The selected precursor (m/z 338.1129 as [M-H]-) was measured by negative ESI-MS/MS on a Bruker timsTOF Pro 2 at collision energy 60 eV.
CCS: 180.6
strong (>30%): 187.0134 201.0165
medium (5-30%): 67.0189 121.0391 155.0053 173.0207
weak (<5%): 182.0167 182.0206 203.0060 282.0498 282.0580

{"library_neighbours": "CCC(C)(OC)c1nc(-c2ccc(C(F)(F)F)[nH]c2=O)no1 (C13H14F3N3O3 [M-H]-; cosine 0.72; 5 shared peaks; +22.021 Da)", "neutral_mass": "339.1195", "candidate_formulas": "C12H26N3O2PS2 (-0.7 ppm), C16H16F3N3O2 (+2.1 ppm), C11H22F4NO4P (-6.1 ppm), C13H17N5O6 (+6.8 ppm); 65 CHNOPSFCl formulas within 10 ppm", "formula": "C16H16F3N3O2", "smiles": "O=c1[nH]c(C(F)(F)F)ccc1-c1noc(C2(C3CCC3)CCC2)n1"}
